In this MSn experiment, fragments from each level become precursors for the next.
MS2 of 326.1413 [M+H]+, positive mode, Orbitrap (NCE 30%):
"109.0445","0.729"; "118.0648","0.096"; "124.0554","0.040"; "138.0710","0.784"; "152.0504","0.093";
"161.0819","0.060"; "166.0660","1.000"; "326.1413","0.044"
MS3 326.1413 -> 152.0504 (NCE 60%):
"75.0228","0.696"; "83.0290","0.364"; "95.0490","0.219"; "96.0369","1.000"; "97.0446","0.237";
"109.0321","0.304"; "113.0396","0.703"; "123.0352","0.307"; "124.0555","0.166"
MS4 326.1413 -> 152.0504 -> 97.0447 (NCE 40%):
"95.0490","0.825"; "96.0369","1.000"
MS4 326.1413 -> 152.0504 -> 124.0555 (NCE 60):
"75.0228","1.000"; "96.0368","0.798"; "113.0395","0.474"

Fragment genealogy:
C17H17FN5O+ -(C9H10N4)-> C8H7FNO+ -(C2HNO)-> C6H6F+
C17H17FN5O+ -(C9H10N4)-> C8H7FNO+ -(CO)-> C7H7FN+
formula	C17H16FN5O
smiles	c1cc(N(C)C(=O)Cn2nnc(-c3ccc(C)cc3)n2)ccc1F
